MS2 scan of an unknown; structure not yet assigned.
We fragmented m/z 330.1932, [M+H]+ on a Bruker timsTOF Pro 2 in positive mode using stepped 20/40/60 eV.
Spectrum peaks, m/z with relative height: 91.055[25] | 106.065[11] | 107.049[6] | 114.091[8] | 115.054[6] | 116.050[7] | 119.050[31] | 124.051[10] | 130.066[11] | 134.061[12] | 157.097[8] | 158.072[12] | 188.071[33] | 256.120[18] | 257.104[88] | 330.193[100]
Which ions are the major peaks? 257.104 C13H13N4O2+, 256.120 C13H14N5O+, 188.071 C11H10NO2+, 119.050 C8H7O+, 91.055 C7H7+. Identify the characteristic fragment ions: 91.055 = benzyl/tropylium. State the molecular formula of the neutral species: C17H23N5O2. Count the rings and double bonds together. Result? 9. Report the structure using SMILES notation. CCC(C)NC(=O)c1cccc(CNC(=O)CCn2cncn2)c1. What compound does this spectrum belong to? N-(butan-2-yl)-3-{[3-(1H-1,2,4-triazol-1-yl)propanamido]methyl}benzamide.
